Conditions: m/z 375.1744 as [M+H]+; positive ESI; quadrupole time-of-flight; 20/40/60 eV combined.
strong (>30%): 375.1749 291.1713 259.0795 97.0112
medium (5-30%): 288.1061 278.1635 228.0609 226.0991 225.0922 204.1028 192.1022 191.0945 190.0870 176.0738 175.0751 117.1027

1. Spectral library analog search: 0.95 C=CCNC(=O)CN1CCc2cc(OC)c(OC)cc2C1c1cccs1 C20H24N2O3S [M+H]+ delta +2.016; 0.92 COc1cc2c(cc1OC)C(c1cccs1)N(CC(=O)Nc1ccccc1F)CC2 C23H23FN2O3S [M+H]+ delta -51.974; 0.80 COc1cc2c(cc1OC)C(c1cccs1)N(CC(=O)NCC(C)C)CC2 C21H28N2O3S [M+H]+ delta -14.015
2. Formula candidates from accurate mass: C13H32ClN4O2PS (-0.2 ppm), C20H26N2O3S (+1.9 ppm), C15H27ClN6OS (+4.2 ppm), C11H31N6O2PS2 (-4.4 ppm), C12H25ClF2N6O3 (+7.1 ppm); 90 CHNOPSFCl formulas within 10 ppm
3. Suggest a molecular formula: C20H26N2O3S
4. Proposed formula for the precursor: C20H27N2O3S+
5. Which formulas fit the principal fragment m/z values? 291.1713 C16H23N2O3+; 278.1635 C15H22N2O3+; 259.0795 C15H15O2S+; 228.0609 C14H12OS+; 191.0945 C11H13NO2+; 190.0870 C11H12NO2+; 175.0751 C11H11O2+; 97.0112 C5H5S+
6. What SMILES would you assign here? CCCNC(=O)CN1CCc2cc(OC)c(OC)cc2C1c1cccs1
